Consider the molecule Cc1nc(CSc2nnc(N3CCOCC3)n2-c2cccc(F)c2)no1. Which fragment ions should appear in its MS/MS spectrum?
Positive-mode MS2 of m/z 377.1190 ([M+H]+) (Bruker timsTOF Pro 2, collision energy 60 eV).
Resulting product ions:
pic 95.030 / 15 <C6H4F+>, pic 109.045 / 10 <C7H6F+>, pic 127.004 / 11, pic 135.036 / 8, pic 136.046 / 17, pic 137.052 / 17
pic 149.052 / 9, pic 163.067 / 38, pic 164.063 / 27 <C8H7FN3+>, pic 167.009 / 13, pic 207.094 / 34, pic 221.030 / 27 <C9H6FN4S+>
pic 222.050 / 11, pic 223.046 / 100 <C9H8FN4S+>, pic 235.046 / 12 <C10H8FN4S+>, pic 249.061 / 8 <C11H10FN4S+>
